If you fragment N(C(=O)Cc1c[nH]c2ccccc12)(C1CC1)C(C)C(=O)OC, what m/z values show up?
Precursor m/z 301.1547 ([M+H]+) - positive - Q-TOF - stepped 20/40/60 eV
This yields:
130.0657,"100"; 144.1024,"35"; 84.0816,"19"; 103.0548,"7"; 77.0393,"4"
CCS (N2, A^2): 171.4
